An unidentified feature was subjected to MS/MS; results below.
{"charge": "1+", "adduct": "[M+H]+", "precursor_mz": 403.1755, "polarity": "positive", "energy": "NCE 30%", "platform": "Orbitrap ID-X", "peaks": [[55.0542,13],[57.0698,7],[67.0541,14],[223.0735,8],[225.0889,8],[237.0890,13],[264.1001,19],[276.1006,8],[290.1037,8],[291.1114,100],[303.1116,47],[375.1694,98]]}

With [M+H]+ as the ion type, we get M = 403.1755 - 1.0073 = 402.1682.
Note: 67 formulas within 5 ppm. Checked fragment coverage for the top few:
C16H33ClFN2O2PS +2.3 ppm, 100%
C16H27FN6OS2 +2.6 ppm, 92%
C17H27ClN4O5 +3.0 ppm, 98%
C19H18N10O +4.3 ppm, 100%
Equal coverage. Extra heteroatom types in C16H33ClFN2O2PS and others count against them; C19H18N10O stands (+4.3 ppm, RDBE 16).
Key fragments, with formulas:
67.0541 C5H7+, loss of C14H12N10O
57.0698 C4H9+, loss of C15H10N10O; butyl cation
55.0542 C4H7+, loss of C15H12N10O
Taken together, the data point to GCN2-IN-1 (C19H18N10O; c1nn(C2CCOCC2)cc1Nc1ncc2nnn(-c3ccc4cn[nH]c4c3)c2n1).
